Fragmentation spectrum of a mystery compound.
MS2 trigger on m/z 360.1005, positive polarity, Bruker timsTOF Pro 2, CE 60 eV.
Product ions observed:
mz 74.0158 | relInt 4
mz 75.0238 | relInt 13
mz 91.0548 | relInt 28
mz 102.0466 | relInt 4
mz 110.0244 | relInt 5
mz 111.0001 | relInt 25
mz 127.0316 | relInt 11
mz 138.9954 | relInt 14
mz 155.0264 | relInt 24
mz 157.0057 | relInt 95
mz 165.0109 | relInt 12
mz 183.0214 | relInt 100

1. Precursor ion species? [M+H]+
2. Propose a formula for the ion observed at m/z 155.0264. C8H8ClO+
3. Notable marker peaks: 91.0548 = benzyl/tropylium
4. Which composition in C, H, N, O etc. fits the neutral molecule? C19H18ClNO4
5. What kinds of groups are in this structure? imide, benzene ring, aryl chloride
6. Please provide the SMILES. O=C1C2C3C=CC(CC3)C2C(=O)N1Cc1cc2c(cc1Cl)OCCO2
